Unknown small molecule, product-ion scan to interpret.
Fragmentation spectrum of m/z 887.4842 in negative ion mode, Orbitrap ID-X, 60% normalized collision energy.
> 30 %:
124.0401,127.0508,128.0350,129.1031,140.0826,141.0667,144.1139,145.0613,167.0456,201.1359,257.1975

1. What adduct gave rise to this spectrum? [M-H]-
2. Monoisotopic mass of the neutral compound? 888.4916
3. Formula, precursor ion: C38H67N10O14-
4. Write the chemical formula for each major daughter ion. 145.0613 C5H9N2O3-; 128.0350 C5H6NO3-; 127.0508 C5H7N2O2-
5. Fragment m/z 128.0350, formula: C5H6NO3-
6. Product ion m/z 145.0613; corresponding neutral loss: C33H58N8O11
7. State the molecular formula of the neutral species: C38H68N10O14
8. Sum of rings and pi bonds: 10
9. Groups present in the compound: carboxylic acid; amide; alcohol; primary amine
10. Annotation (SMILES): CC(=O)NC(CC(C)C)C(=O)NC(CCCCN)C(=O)NC(CCCCN)C(=O)NC(C(=O)NC(CCC(=O)O)C(=O)NC(C(=O)NC(CCC(N)=O)C(=O)O)C(C)O)C(C)O
